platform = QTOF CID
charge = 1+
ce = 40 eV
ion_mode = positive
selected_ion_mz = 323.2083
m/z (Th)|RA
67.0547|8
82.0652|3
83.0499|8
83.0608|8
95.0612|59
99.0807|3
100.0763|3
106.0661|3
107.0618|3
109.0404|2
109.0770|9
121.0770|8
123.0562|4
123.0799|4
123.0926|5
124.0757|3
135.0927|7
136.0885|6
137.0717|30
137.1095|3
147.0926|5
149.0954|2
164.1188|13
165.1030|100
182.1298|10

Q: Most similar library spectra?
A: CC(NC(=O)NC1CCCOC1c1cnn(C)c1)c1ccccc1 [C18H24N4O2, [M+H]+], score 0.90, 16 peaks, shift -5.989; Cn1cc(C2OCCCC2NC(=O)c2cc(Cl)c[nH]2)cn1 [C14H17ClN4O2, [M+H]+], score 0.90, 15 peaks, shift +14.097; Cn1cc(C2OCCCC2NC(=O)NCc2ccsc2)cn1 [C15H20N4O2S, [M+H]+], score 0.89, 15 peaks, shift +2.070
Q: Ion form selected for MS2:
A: [M+H]+
Q: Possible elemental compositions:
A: C16H26N4O3 (+1.7 ppm), C14H28F2N4S (+2.3 ppm), C10H27N8O2P (+4.9 ppm), C9H23FN10O2 (+6.4 ppm), C14H25F3N4O (+9.2 ppm); 18 CHNOPSFCl formulas within 10 ppm
Q: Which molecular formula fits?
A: C16H26N4O3
Q: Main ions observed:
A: 182.1298 C9H16N3O+, 165.1030 C9H13N2O+, 164.1188 C9H14N3+, 137.0717 C7H9N2O+, 95.0612 C5H7N2+
Q: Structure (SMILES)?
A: COCC(NC(=O)NC1CCCOC1c1cnn(C)c1)C1CC1
